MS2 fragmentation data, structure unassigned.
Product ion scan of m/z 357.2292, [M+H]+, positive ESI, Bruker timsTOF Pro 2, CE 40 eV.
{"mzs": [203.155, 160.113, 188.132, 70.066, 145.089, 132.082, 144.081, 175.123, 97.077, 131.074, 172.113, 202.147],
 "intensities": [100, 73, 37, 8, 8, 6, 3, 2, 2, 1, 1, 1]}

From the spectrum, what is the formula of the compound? C20H28N4O2
Translate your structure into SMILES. c1(C2CCCOC2)nnc(CN2CCN(c3cc(C)ccc3C)CC2)o1
Title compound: 1-(2,5-dimethylphenyl)-4-{[5-(oxan-3-yl)-1,3,4-oxadiazol-2-yl]methyl}piperazine
